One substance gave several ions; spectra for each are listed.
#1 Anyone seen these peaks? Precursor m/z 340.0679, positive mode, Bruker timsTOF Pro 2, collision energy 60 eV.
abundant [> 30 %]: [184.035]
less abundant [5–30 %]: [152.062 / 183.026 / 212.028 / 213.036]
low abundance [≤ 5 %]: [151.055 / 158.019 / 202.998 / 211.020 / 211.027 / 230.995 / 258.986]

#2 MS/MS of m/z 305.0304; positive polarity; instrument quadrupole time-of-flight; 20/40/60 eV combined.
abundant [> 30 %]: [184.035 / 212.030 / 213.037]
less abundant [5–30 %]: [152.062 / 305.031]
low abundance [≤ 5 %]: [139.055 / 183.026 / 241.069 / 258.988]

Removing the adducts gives 322.0341 from 340.0679 as [M+NH4]+, 322.0337 from 305.0304 as [M+H-H2O]+.
formula: C15H14O4S2
fragments: from the [M+NH4]+ precursor, 213.036 C13H9OS+; 212.028 C13H8OS+; 202.998 C11H7S2+; 184.035 C12H8S+; 183.026 C12H7S+
smiles: CCS(=O)(=O)c1ccc(Sc2ccccc2C(=O)O)cc1
